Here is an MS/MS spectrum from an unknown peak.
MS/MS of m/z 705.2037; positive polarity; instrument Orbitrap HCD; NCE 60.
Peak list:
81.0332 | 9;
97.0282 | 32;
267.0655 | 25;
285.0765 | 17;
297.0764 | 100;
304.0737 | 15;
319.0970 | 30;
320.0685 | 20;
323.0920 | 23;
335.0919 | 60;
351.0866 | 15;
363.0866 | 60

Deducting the [M+H]+ adduct from the precursor gives 705.2037 - 1.0073 = 704.1964 Da.
742 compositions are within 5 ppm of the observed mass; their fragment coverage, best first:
C37H34ClF5O6 0.0 ppm, 100%
C44H33O7P 0.0 ppm, 100%
C45H33ClO6 -0.2 ppm, 100%
C34H32N4O13 -0.2 ppm, 100%
C33H36O17 +1.7 ppm, 100%
Rather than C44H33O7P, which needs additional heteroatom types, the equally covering C33H36O17 is selected (+1.7 ppm, RDBE 16).
Observed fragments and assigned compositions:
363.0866 C21H15O6+, loss of C12H22O11
335.0919 C20H15O5+, loss of C13H22O12
323.0920 C19H15O5+, loss of C14H22O12
320.0685 C19H12O5+, loss of C14H25O12
297.0764 C17H13O5+, loss of C16H24O12
267.0655 C16H11O4+, loss of C17H26O13
97.0282 C5H5O2+, loss of C28H32O15
Product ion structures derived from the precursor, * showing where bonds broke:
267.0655 *c1ccc(-c2cc(=O)c3c(OC)c(*)c(O)cc3o2)cc1
What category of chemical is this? Flavonoids / Flavonoid glycosides
It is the C33H36O17 compound drawn as c1c(O)c(C2OCC(OC(C)=O)C(OC(C)=O)C2OC(C)=O)c(OC)c2c(=O)cc(-c3ccc(OC4OC(CO)C(O)C(O)C4O)cc3)oc12.
